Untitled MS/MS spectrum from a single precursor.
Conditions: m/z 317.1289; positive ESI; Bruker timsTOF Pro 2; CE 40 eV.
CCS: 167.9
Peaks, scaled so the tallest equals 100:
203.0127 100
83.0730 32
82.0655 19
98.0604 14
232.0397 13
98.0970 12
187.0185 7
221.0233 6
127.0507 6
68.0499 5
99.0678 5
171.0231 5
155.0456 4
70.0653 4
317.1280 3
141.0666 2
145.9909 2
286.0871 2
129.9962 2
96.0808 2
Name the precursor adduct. [M+H]+
What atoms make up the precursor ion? C12H21N4O4S+
Fragment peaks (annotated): 232.0397 C7H10N3O4S+, 203.0127 C6H7N2O4S+, 187.0185 C6H7N2O3S+, 127.0507 C5H7N2O2+, 98.0970 C6H12N+, 83.0730 C5H9N+, 82.0655 C5H8N+, 68.0499 C4H6N+
Assign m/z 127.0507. C5H7N2O2+
Proposed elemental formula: C12H20N4O4S
Top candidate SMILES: CNCC1CCCN1S(=O)(=O)c1cn(C)c(=O)n(C)c1=O
